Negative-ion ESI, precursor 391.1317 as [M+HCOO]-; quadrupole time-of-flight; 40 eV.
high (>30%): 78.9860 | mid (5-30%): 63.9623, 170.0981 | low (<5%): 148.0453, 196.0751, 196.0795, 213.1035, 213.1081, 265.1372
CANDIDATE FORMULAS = C18H19FN2O4 (+1.8 ppm), C13H23ClN6OS (-2.2 ppm), C18H22N2O3S (-4.7 ppm), C12H21F3N2O6 (-4.8 ppm), C19H20F2N2S (+5.7 ppm); 79 CHNOPSFCl formulas within 10 ppm
FORMULA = C18H22N2O3S
RDBE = 9
GROUPS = sulfone, urea, benzene ring, pyrrolidine
SMILES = CC(NC(=O)N1CCC(S(C)(=O)=O)C1)c1ccc2ccccc2c1
